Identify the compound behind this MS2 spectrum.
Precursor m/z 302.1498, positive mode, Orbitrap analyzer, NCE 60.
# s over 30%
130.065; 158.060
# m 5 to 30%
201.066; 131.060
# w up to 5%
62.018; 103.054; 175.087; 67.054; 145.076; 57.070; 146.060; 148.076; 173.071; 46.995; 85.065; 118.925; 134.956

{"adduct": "[M+H]+", "formula": "C16H19N3O3", "groups": "urea, pyridine, furan", "smiles": "O=C(NCc1cccnc1-c1ccco1)NC1CCOCC1"}
